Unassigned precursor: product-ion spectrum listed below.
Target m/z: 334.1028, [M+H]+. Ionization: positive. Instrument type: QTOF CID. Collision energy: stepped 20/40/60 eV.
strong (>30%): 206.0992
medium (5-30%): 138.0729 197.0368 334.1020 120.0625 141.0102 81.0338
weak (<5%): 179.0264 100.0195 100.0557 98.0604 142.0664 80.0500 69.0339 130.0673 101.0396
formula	C15H18ClF2NO3
smiles	N1(C(=O)CCCOc2ccc(Cl)cc2)CC(F)(F)CC1CO
